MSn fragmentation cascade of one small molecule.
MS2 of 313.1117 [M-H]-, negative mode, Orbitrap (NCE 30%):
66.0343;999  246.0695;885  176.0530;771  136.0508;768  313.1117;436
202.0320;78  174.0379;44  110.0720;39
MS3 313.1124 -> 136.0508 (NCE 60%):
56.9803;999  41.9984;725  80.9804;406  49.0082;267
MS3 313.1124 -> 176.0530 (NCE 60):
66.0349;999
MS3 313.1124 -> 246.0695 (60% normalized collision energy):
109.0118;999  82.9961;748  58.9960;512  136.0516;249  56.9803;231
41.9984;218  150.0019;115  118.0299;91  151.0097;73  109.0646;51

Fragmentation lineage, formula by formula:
C16H17N4OS- -(C10H11NS)-> C6H6N3O-
C16H17N4OS- -(C6H7N3O)-> C10H10NS-
C16H17N4OS- -(C4H5N)-> C12H12N3OS-
{"formula": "C16H18N4OS", "smiles": "Cc1n[nH]c(C)c1NC(=O)CC(c1ccsc1)n1cccc1", "name": "EiM08-39301"}
